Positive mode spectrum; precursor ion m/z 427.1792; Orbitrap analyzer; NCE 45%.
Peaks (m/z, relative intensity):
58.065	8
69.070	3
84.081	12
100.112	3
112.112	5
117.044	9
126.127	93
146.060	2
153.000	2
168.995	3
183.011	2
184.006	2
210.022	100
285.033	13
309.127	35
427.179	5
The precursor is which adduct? [M+H]+
Mass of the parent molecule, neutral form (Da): 426.1726
Ion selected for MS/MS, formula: C22H27N4O3S+
Major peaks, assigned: 126.127 C8H16N+, 117.044 C7H5N2+, 112.112 C7H14N+, 84.081 C5H10N+, 58.065 C3H8N+
Deduce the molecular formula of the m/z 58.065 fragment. C3H8N+
Determine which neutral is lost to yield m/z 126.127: C14H11N3O3S
Which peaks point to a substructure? 84.081 = tetrahydropyridinium (piperidine type)
Determine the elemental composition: C22H26N4O3S
DBE: 12
What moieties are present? tertiary amine; sulfonamide; benzene ring; piperidine
Proposed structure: CC1CCN(CCNS(=O)(=O)c2ccccc2-c2nc(-c3ccccc3)no2)CC1
Compound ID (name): N-[2-(4-METHYLPIPERIDIN-1-YL)ETHYL]-2-(3-PHENYL-1,2,4-OXADIAZOL-5-YL)BENZENE-1-SULFONAMIDE
